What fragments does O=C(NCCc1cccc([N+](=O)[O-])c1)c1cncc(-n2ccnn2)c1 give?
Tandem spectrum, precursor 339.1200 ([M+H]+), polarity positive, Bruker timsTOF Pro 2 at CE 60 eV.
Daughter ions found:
<pre>
* 167.0736 (Intensität 19)
* 154.0656 (Intensität 49)
* 146.0588 (Intensität 89) (C9H8NO+)
* 128.0621 (Intensität 30)
* 127.0550 (Intensität 18)
* 122.0241 (Intensität 15) (C6H4NO2+)
* 118.0517 (Intensität 58)
* 117.0697 (Intensität 15)
* 117.0451 (Intensität 90) (C7H5N2+)
* 115.0547 (Intensität 28)
* 104.0621 (Intensität 69) (C8H8+)
* 103.0547 (Intensität 100) (C8H7+)
* 103.0298 (Intensität 18) (C6H3N2+)
* 94.0293 (Intensität 71) (C5H4NO+)
* 91.0546 (Intensität 43) (C7H7+)
* 90.0344 (Intensität 41) (C6H4N+)
* 78.0467 (Intensität 64) (C6H6+)
* 78.0343 (Intensität 55) (C5H4N+)
* 77.0391 (Intensität 60) (C6H5+)
* 76.0185 (Intensität 23) (C5H2N+)
</pre>
CCS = 177.4
